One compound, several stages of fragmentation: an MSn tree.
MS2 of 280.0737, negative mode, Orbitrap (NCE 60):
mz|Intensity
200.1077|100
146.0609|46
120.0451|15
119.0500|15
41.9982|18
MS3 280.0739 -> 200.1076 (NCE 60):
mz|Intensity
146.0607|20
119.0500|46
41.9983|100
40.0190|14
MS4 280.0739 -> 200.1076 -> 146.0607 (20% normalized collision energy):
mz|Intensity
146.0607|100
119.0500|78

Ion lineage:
C14H15ClNO3- -(CHClO2)-> C13H14NO- -(C4H6)-> C9H8NO-
{"adduct": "[M+Cl]-", "formula": "C14H15NO3", "smiles": "O=C(O)c1cccc(C(=O)NC2CC=CCC2)c1", "name": "3-[(cyclohex-3-en-1-yl)carbamoyl]benzoic acid"}
